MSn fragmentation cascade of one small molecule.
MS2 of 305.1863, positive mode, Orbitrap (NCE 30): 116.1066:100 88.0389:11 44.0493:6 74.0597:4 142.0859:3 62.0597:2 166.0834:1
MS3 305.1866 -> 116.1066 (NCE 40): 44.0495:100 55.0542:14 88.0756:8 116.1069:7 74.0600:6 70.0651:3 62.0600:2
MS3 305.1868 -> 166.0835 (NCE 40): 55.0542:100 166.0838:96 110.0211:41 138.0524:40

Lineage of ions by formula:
C17H25N2O3+ -(C11H11NO2)-> C6H14NO+
Ion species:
[M+H]+
Provide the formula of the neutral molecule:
C17H24N2O3
Structural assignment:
CC1CCOCCN1C(=O)Nc1cccc2c1OC(C)(C)C2
